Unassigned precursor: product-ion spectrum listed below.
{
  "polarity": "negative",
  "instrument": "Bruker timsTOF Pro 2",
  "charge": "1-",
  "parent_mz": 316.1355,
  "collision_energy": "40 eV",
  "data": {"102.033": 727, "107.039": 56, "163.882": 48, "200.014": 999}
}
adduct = [M-H]-
formula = C18H20FNO3
smiles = O=C(NC(c1ccccc1)c1ccc(F)cc1)C(O)CCCO
